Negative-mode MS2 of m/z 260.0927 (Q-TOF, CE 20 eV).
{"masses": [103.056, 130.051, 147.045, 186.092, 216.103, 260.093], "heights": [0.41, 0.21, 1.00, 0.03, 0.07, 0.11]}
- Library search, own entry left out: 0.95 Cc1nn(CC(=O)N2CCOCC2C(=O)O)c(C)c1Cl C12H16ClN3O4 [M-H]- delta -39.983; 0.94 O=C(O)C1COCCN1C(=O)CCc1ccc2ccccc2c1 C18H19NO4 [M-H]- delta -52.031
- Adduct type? [M-H]-
- Possible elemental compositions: C14H15NO4 (-0.5 ppm), C6H17ClFN5O3 (-1.6 ppm), C9H15F4NO3 (+4.5 ppm), C10H11N7O2 (+9.8 ppm); 18 CHNOPSFCl formulas within 10 ppm
- Formula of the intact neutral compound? C14H15NO4
- Major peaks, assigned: 216.103 C13H14NO2-; 130.051 C5H8NO3-; 103.056 C8H7-
- Structure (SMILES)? O=C(O)C1COCCN1C(=O)C1Cc2ccccc21
